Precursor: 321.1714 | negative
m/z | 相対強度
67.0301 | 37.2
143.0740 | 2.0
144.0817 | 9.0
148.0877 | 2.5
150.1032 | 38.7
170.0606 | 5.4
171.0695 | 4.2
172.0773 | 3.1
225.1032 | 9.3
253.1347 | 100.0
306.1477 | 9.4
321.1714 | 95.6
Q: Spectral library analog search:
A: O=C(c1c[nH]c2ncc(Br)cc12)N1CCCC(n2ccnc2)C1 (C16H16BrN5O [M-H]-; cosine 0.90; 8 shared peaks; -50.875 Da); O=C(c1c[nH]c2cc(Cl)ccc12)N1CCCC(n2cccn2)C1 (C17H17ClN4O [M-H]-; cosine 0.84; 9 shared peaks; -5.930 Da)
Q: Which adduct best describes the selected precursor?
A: [M-H]-
Q: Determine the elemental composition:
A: C19H22N4O
Q: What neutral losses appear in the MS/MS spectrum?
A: CH3 (a methyl radical) to 306.1477
Q: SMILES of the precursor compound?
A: CCc1cccc2c(C(=O)N3CCCC(n4ccnc4)C3)c[nH]c12
Q: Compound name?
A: 7-ethyl-3-[3-(1H-imidazol-1-yl)piperidine-1-carbonyl]-1H-indole
Q: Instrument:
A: Bruker timsTOF Pro 2
Q: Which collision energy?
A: 40 eV
Q: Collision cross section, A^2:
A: 194.1
